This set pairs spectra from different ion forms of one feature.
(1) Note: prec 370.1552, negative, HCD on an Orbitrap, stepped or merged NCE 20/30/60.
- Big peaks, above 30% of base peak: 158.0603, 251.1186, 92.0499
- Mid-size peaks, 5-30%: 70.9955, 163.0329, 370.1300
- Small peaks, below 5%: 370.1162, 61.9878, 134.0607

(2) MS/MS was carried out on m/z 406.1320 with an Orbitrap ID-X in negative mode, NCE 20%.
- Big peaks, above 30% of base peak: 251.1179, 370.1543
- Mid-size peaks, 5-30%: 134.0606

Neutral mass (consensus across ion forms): 371.1625 from 370.1552 as [M-H]-; 371.1626 from 406.1320 as [M+Cl]-
{"formula": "C23H21N3O2", "fragments": "from the [M+Cl]- precursor, 370.1543 C23H20N3O2-, 251.1179 C16H15N2O-, 134.0606 C8H8NO-", "smiles": "c1ccccc1N1C(=O)c2ccccc2NC1(C)CC(=O)Nc1ccccc1"}
